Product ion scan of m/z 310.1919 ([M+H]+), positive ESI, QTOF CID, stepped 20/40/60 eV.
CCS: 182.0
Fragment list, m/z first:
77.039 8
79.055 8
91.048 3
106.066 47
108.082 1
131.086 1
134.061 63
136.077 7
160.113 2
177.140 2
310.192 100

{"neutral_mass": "309.1841", "precursor_ion": "C19H24N3O+", "fragments": "136.077 C8H10NO+, 134.061 C8H8NO+, 106.066 C7H8N+, 79.055 C6H7+, 77.039 C6H5+", "diagnostic_ions": "77.039 = phenyl", "formula": "C19H23N3O", "rdbe": "10", "groups": "amide, primary amine, benzene ring, pyridine, pyrrolidine", "smiles": "C1C(CN)C(c2ccccc2)CN1C(=O)c1ccc(C)nc1C"}
